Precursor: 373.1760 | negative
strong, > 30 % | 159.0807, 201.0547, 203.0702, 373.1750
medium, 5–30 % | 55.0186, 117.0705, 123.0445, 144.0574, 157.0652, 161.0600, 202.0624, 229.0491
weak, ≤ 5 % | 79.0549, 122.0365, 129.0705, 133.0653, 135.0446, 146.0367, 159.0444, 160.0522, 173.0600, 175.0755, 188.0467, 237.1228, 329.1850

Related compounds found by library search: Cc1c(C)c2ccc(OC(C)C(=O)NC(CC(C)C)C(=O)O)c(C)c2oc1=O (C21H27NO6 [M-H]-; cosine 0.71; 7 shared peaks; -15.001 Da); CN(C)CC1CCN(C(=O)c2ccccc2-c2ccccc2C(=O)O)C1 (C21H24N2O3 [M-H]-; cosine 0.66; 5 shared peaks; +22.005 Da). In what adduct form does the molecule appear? [M-H]-. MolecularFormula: C20H26N2O5. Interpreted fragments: 203.0702 C12H11O3-; 201.0547 C12H9O3-; 159.0807 C11H11O-. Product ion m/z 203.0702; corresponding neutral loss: C8H14N2O2. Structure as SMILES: Cc1c(CC(=O)NCCCN2CCOCC2)c(=O)oc2c(C)c(O)ccc12. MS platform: Orbitrap ID-X, MSn scans merged into one pseudo-MS2. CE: stepped or merged NCE 20/40/45/60.
